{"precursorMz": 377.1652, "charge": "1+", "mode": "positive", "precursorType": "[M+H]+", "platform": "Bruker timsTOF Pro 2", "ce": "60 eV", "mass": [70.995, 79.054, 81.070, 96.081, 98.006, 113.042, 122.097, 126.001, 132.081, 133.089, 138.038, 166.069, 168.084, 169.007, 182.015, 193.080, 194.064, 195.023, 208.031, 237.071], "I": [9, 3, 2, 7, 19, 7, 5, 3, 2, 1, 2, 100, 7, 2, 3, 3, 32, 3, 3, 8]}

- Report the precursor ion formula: C18H25N4O3S+
- Propose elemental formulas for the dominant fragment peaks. 237.071 C11H13N2O2S+, 194.064 C10H12NOS+, 168.084 C9H14NS+, 166.069 C9H12NS+, 98.006 C4H4NS+
- What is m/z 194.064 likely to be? C10H12NOS+
- Molecular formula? C18H24N4O3S
- Structure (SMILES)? COC1CC(c2nnc(C)o2)N(C(=O)c2sc(C3CCCC3)nc2C)C1
